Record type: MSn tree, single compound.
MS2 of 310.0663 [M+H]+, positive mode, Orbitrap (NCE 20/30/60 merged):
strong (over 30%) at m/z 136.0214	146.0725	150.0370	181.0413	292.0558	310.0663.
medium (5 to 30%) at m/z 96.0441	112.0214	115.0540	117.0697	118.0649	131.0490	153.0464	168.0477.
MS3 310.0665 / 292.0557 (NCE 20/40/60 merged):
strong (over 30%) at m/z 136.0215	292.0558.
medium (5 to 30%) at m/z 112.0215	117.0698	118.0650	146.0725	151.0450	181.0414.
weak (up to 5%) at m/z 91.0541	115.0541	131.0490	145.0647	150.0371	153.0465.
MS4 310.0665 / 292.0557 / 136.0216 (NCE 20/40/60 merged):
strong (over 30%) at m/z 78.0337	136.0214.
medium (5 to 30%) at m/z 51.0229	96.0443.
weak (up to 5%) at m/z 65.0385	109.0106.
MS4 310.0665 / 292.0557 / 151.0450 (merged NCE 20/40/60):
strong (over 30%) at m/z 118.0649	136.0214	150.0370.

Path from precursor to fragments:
C15H17ClNO2S+, minus H2O gives C15H15ClNOS+, minus C8H9ClO gives C7H6NS+
C15H17ClNO2S+, minus H2O gives C15H15ClNOS+, minus C7H6ClO gives C8H9NS+
Predicted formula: C15H16ClNO2S
Propose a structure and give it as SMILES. Cc1cc(OCC(O)CSc2ccccn2)ccc1Cl
